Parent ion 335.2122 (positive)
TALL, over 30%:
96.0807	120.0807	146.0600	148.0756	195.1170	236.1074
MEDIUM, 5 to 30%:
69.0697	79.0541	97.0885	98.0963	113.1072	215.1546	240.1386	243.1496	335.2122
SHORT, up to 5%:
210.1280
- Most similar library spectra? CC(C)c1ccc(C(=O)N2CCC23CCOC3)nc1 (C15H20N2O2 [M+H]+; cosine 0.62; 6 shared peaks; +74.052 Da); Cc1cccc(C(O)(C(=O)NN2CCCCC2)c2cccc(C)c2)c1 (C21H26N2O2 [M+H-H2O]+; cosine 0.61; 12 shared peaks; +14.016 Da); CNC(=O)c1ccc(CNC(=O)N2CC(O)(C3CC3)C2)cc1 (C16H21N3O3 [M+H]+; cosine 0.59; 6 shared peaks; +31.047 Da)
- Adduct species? [M+H-H2O]+
- Formula: C22H28N2O2
- Formula, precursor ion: C22H27N2O+
- Molecular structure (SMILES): Cc1ccc(C(O)(C(=O)NNC2CCCCC2)c2ccc(C)cc2)cc1
- MS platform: Orbitrap ID-X
- CE: NCE 30
